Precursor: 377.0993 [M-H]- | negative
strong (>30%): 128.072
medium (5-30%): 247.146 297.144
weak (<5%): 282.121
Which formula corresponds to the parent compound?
C15H20F2N2O5S
Interpreted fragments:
128.072 C6H10NO2-
Translate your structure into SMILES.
CC(NS(=O)(=O)N1CCC(C(=O)O)CC1)c1cccc(OC(F)F)c1
MS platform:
Bruker timsTOF Pro 2
Which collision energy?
40 eV
Collision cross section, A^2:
175.3
